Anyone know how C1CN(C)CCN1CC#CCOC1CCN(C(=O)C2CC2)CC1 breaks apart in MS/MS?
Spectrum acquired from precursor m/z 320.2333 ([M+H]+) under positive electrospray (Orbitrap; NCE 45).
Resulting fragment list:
'58.0649': 19 C3H8N+
'69.0332': 19 C4H5O+
'70.0648': 72 C4H8N+
'84.0804': 78 C5H10N+
'101.1070': 18 C5H13N2+
'113.1070': 100 C6H13N2+
'152.1067': 39 C9H14NO+
'218.0366': 13
'252.2070': 16 C14H26N3O+
'320.2335': 50 C18H30N3O2+
